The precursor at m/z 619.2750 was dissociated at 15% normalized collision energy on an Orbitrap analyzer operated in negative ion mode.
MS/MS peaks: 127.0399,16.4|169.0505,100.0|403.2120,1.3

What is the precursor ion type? [M+HCOO]-. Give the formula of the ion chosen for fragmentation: C32H43O12-. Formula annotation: C31H42O10. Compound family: Lipids and lipid-like molecules > Steroids and steroid derivatives > Steroid lactones. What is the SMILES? C1CC2CC3OC4OC(C)CC(OC(C)=O)C4(O)OC3CC2(C=O)C2CCC3(C)C(C4=CC(=O)OC4)CCC3(O)C12. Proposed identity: Asclepin.
